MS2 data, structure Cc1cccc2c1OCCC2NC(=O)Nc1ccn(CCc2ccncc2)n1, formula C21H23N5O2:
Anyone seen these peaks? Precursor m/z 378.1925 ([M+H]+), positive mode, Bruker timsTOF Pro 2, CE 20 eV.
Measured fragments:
(106.066,55) "C7H8N+", (119.086,3) "C9H11+", (127.062,8) "C4H7N4O+", (147.081,100) "C10H11O+", (232.120,19) "C11H14N5O+", (378.193,2) "C21H24N5O2+"
CCS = 181.2
